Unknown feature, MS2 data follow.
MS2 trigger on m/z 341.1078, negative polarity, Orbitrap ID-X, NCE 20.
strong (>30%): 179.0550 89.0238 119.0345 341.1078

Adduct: [M-H]-
Neutral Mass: 342.1162
Precursor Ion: C12H21O11-
Fragments: 179.0550 C6H11O6-, 119.0345 C4H7O4-, 89.0238 C3H5O3-
Neutral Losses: C6H10O5 (an anhydrohexose) to 179.0550
Formula: C12H22O11
Rdbe: 2
Class: Carbohydrates and carbohydrate conjugates
Np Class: Carbohydrates > Saccharides > Disaccharides
Groups: alcohol, glycoside
Smiles: OCC1OC(OC2OC(CO)C(O)C(O)C2O)C(O)C(O)C1O
Name: trehalose
